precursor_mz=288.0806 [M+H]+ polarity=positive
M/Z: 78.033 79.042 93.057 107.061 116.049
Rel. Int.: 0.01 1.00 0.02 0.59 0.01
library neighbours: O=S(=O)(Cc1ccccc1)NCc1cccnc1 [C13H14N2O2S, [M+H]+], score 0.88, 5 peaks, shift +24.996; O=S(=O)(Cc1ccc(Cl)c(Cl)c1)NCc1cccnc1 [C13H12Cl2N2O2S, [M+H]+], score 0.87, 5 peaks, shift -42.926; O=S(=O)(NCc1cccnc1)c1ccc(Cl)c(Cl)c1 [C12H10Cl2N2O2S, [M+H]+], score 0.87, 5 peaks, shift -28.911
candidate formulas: C9H16F3N3S2 (-1.6 ppm), C14H13N3O2S (+1.7 ppm), C8H16Cl2FN5O (+6.0 ppm), C7H13F3N5O2P (-9.0 ppm); 40 CHNOPSFCl formulas within 10 ppm
formula: C14H13N3O2S
fragments: 107.061 C6H7N2+; 79.042 C5H5N+
smiles: O=S(=O)(Cc1ccc(C#N)cc1)NCc1cccnc1
instrument: Bruker timsTOF Pro 2
collision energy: 60 eV
ccs: 163.1
